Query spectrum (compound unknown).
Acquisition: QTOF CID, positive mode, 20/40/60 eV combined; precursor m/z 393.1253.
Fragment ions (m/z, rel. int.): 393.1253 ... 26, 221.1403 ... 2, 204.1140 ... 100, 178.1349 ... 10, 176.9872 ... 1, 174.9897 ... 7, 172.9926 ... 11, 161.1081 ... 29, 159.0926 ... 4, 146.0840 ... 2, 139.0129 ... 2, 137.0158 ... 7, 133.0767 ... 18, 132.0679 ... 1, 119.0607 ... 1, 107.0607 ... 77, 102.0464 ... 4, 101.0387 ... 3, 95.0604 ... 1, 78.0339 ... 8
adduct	[M+H]+
neutral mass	392.1171
precursor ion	C19H23Cl2N4O+
fragments	204.1140 C11H14N3O+; 172.9926 C8H7Cl2+; 161.1081 C10H13N2+; 137.0158 C8H6Cl+; 133.0767 C8H9N2+; 107.0607 C6H7N2+; 102.0464 C8H6+; 78.0339 C5H4N+
formula	C19H22Cl2N4O
rdbe	10
groups	aniline nitrogen; urea; benzene ring; pyridine; piperidine; aryl chloride
smiles	CC(NC(=O)NC1CCN(c2ccccn2)CC1)c1ccc(Cl)c(Cl)c1
